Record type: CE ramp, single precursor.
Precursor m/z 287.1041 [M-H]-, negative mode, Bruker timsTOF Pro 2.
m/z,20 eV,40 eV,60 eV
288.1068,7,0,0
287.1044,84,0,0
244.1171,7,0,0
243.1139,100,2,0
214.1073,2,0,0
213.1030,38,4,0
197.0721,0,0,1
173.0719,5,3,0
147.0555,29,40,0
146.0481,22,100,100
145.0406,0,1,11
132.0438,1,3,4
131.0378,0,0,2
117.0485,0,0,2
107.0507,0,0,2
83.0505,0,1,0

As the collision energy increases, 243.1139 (C14H15N2O2-) gives way to 146.0481 (C8H6N2O-) as the dominant ion.
Exercise: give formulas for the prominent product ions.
243.1139 C14H15N2O2-, 213.1030 C13H13N2O-, 147.0555 C8H7N2O-, 146.0481 C8H6N2O-, 145.0406 C8H5N2O-
Predicted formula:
C15H16N2O4
Proposed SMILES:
Cc1cccc2nc(N3CC4COCC4(C(=O)O)C3)oc12
